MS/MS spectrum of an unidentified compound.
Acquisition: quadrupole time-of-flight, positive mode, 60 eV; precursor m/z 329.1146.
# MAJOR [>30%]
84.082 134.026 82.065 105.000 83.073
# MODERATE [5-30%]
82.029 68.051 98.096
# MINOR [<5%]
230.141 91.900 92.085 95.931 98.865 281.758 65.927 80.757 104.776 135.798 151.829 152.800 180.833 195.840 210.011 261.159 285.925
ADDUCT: [M+H]+
FORMULA: C12H19F3N2O3S
SMILES: O=C(CCC(F)(F)F)NC1CCN(S(=O)(=O)C2CC2)CC1
